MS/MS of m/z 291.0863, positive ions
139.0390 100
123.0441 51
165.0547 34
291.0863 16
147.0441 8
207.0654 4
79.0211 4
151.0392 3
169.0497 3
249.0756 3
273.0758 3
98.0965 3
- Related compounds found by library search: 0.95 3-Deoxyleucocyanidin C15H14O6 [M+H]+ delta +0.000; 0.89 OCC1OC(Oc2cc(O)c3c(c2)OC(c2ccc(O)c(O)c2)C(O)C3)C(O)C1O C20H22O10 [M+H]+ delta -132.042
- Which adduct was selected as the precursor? [M+H]+
- Best-fit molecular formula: C15H14O6
- Ion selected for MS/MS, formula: C15H15O6+
- Which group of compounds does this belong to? Phenylpropanoids and polyketides > Flavonoids > Flavans
- Predicted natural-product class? Shikimates and Phenylpropanoids; Flavonoids
- Can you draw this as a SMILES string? Oc1cc(O)c2c(c1)OC(c1ccc(O)c(O)c1)C(O)C2
- Identify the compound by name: (+)-catechin
- Which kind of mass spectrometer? Orbitrap ID-X
- Collision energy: 15% (normalized)
